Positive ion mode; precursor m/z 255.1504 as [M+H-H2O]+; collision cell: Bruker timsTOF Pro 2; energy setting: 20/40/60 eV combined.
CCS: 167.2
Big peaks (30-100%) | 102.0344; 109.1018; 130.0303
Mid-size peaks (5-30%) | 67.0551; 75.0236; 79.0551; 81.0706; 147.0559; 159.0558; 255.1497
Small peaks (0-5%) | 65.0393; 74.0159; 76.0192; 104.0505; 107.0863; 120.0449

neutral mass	272.1525
precursor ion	C16H19N2O+
fragments	130.0303 C8H4NO+; 109.1018 C8H13+; 102.0344 C7H4N+
formula	C16H20N2O2
smiles	N#Cc1cccc(C(=O)NCC2(O)CCCCCC2)c1
